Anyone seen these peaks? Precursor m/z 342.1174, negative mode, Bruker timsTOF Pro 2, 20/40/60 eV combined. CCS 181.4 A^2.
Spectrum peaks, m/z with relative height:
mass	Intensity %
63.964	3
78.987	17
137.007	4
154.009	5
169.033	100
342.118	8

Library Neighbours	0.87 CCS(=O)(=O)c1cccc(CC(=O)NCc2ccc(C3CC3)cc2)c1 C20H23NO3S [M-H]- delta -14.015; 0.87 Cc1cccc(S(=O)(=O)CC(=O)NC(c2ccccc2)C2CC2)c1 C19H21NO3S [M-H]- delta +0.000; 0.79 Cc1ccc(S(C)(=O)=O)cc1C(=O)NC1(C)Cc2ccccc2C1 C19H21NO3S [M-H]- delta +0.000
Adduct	[M-H]-
Candidate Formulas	C12H21N7OS2 (-0.7 ppm), C19H21NO3S (+1.3 ppm), C17H23F2NS2 (+2.0 ppm), C14H21F4NO2S (+5.1 ppm), C12H26NO6PS (+8.3 ppm); 64 CHNOPSFCl formulas within 10 ppm
Formula	C19H21NO3S
Fragments	169.033 C8H9O2S-, 154.009 C7H6O2S-, 137.007 C7H5OS-, 78.987 CH3O2S-
Groups	amide, sulfone, benzene ring
Smiles	Cc1ccccc1S(=O)(=O)CC(=O)NC(c1ccccc1)C1CC1
